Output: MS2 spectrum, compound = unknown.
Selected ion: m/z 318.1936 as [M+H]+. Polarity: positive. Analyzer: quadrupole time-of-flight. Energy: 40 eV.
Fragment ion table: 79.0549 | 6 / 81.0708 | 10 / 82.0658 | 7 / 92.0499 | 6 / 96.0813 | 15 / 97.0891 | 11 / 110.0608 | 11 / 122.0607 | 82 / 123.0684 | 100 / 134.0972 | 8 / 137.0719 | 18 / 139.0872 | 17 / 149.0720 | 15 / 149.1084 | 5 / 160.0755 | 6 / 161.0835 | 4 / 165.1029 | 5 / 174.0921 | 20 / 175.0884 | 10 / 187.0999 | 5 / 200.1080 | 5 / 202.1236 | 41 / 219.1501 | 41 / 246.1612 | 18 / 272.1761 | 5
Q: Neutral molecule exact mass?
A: 317.1852
Q: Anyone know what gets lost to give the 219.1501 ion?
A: C3H5N3O
Q: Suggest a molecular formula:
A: C16H23N5O2
Q: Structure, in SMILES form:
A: n1nn(C2CCCCC2NCc2cc(OC)ccn2)cc1CO
